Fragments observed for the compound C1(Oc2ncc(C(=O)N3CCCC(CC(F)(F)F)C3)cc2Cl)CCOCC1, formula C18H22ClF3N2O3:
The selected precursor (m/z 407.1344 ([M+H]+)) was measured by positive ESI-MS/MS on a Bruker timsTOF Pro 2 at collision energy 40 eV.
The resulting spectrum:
m/z 155.985, 0.697 | 158.001, 0.076 | 166.085, 0.097 | 168.100, 0.294 | 194.079, 0.027 | 303.071, 0.036 | 323.078, 1.000 | 335.077, 0.027
